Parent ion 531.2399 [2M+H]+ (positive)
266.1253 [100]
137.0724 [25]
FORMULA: C11H15N5O3
GROUPS: amide, pyrazole
SMILES: CCc1c(C(=O)N(C)Cc2noc(O)n2)cnn1C
INSTRUMENT: Bruker timsTOF Pro 2
COLLISION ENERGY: 20 eV
CCS: 207.4
